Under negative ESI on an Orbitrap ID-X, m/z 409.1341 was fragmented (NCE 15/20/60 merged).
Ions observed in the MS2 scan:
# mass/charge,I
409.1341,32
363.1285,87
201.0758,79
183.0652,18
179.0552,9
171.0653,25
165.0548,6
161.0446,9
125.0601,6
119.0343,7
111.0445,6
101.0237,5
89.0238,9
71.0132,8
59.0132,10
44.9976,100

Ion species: [M+HCOO]-. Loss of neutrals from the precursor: CH2O2 (formic acid from the adduct) to 363.1285. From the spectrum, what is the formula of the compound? C15H24O10. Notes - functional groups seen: alcohol, glycoside, epoxide. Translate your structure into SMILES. OCC1OC(OC2OCCC3C(O)C4OC4(CO)C23)C(O)C(O)C1O. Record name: Dihydrocatalpol.
